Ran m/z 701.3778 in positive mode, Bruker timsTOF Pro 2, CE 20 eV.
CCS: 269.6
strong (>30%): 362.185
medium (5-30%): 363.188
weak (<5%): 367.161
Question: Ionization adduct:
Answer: [2M+Na]+
Question: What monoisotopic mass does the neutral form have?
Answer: 339.1947
Question: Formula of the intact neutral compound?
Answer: C20H25N3O2
